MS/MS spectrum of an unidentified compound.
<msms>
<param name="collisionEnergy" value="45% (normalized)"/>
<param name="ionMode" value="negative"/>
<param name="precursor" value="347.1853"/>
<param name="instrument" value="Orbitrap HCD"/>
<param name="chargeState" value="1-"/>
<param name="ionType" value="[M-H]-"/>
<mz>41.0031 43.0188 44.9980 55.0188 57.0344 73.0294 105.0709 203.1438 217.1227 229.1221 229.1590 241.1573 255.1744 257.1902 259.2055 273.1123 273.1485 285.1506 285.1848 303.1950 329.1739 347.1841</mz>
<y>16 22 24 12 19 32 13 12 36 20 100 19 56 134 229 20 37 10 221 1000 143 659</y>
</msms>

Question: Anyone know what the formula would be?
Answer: C20H28O5
Question: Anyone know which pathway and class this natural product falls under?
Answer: Terpenoids; Diterpenoids
Question: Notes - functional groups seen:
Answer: carboxylic acid, alcohol
Question: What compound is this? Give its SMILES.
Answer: C=C1CC23CC1CCC2C1(C)CCC(O)C(C)(C(=O)O)C1C3C(=O)O
Question: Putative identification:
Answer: Gibberellin A14
